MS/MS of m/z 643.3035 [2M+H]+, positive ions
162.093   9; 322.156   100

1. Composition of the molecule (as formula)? C19H19N3O2
2. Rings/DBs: 12
3. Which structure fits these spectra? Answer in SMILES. O=C(NC1CCCOC1c1ccncc1)c1ccc2[nH]ccc2c1
4. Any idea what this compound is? N-[(2R,3S)-2-(pyridin-4-yl)oxan-3-yl]-1H-indole-5-carboxamide
5. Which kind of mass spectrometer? Bruker timsTOF Pro 2
6. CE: 20 eV
7. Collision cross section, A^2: 253.2
